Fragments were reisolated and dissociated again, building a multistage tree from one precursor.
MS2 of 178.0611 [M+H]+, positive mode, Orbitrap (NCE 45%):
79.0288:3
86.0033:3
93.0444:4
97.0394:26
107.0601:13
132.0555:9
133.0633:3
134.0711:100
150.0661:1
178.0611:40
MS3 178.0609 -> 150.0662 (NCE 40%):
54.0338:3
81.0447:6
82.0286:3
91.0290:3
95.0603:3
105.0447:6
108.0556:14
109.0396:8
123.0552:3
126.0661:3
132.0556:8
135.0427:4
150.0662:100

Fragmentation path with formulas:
C8H8N3O2+ -(CO)-> C7H8N3O+
State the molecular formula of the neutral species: C8H7N3O2
Best-matching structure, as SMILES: Cc1nc2ncccn2c1C(=O)O
What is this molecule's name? 2-methylimidazo[1,2-a]pyrimidine-3-carboxylic acid
